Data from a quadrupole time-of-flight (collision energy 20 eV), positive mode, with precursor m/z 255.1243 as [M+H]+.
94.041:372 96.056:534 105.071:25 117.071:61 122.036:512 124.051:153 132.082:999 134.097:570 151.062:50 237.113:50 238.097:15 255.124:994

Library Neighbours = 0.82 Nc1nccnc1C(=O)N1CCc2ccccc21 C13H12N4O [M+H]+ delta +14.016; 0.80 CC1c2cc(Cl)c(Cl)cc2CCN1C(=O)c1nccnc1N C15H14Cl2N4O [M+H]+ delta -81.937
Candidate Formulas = C14H14N4O (+1.0 ppm), C7H11FN10 (+7.1 ppm), C8H19ClN4O3 (+9.7 ppm); 16 CHNOPSFCl formulas within 10 ppm
Formula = C14H14N4O
Name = 3-(1,2,3,4-tetrahydroisoquinoline-2-carbonyl)pyrazin-2-amine
Smiles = Nc1nccnc1C(=O)N1CCc2ccccc2C1
